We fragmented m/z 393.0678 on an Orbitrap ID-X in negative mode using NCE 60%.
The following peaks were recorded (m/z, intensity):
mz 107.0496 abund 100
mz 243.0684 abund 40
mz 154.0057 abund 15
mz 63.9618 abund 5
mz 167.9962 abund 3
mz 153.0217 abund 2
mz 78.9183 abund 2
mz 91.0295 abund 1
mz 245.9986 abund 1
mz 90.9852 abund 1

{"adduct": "[M-H]-", "candidate_formulas": "C10H14F4N4O8 (+0.8 ppm), C18H19ClN2O4S (-0.8 ppm), C18H16ClFN2O5 (+4.8 ppm); 107 CHNOPSFCl formulas within 5 ppm", "formula": "C18H19ClN2O4S", "smiles": "Cc1cccc(OCC(=O)Nc2ccc(Cl)c(N3CCCS3(=O)=O)c2)c1"}
